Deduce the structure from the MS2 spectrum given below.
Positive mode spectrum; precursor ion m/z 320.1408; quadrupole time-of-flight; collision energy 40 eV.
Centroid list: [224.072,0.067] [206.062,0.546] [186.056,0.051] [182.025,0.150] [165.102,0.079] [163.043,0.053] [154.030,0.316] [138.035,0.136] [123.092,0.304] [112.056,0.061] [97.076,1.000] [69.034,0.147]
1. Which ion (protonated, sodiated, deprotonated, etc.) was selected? [M+H]+
2. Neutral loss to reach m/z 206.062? C5H10N2O
3. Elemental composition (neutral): C16H18FN3O3
4. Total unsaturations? 9
5. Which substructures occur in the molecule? carboxylic acid, amide, benzene ring, pyrazole, aryl fluoride
6. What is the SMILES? C(C(=O)Nc1cc(C(=O)O)ccc1F)C(C)n1nc(C)cc1C
